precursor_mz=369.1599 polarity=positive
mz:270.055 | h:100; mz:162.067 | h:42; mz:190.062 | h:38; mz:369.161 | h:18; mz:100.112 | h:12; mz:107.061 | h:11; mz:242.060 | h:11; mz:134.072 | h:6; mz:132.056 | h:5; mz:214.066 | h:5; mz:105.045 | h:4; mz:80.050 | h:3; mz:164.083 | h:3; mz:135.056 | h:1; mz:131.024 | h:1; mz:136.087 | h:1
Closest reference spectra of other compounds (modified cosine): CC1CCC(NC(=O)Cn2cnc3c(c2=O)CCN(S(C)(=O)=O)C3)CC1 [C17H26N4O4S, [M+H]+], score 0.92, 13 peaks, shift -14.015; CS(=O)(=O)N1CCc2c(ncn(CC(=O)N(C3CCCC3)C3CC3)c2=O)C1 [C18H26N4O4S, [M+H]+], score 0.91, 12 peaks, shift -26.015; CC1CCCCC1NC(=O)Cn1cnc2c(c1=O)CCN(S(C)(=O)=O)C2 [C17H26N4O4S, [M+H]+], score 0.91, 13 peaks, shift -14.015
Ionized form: [M+H]+
Possible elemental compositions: C8H24Cl2F2N10 (-1.2 ppm), C16H24N4O4S (+2.2 ppm), C20H26ClFO3 (-7.7 ppm); 80 CHNOPSFCl formulas within 10 ppm
Formula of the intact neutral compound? C16H24N4O4S
Main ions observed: 270.055 C10H12N3O4S+, 242.060 C9H12N3O3S+, 190.062 C9H8N3O2+, 162.067 C8H8N3O+, 134.072 C7H8N3+, 132.056 C7H6N3+, 107.061 C6H7N2+, 100.112 C6H14N+
Can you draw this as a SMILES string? C=C(C)CN(CC)C(=O)Cn1cnc2c(c1=O)CCN(S(C)(=O)=O)C2
Instrument: Bruker timsTOF Pro 2
CE: stepped 20/40/60 eV
CCS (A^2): 190.2
